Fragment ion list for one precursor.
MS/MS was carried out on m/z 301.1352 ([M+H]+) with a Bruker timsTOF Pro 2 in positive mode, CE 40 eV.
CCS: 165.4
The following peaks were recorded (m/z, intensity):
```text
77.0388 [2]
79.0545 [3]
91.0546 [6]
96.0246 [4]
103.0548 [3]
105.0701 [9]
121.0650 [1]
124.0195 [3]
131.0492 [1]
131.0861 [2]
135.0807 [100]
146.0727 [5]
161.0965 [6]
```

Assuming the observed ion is [M+H]+, M is 301.1352 - 1.0073 = 300.1279 Da.
formula_candidates=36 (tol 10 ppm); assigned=C17H17FN2O2; error=+1.7 ppm; rdbe=10
Top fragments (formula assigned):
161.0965 C11H13O+, loss of C6H5FN2O
146.0727 C10H10O+, loss of C7H8FN2O
135.0807 C9H11O+, loss of C8H7FN2O
124.0195 C6H3FNO+, loss of C11H15NO
105.0701 C8H9+, loss of C9H9FN2O2
96.0246 C5H3FN+, loss of C12H15NO2
91.0546 C7H7+, loss of C10H11FN2O2; benzyl/tropylium
79.0545 C6H7+, loss of C11H11FN2O2
Substructure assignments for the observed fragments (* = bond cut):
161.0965 *CCCCc1ccc(OC)cc1*
146.0727 *CCCc1ccc(OC)cc1*
135.0807 *CCc1ccc(OC)cc1*
124.0195 *C(=O)c1ncccc1F
The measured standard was 1-(3-fluoropyridine-2-carbonyl)-8-methoxy-2,3,4,5-tetrahydro-1H-1-benzazepine (C17H17FN2O2), SMILES COc1ccc2c(c1)N(C(=O)c1ncccc1F)CCCC2.
